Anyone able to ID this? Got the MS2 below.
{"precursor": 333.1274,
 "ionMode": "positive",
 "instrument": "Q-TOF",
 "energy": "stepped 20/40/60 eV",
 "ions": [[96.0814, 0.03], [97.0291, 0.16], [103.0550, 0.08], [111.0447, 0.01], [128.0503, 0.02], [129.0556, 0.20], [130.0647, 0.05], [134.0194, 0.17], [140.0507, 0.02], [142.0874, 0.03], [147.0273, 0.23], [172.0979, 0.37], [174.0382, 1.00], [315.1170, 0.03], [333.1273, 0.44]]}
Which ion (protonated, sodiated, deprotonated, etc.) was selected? [M+H]+
Molecular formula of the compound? C17H20N2O3S
Which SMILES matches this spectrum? COCC1(C(=O)O)CCN(Cc2ncc(-c3ccccc3)s2)C1
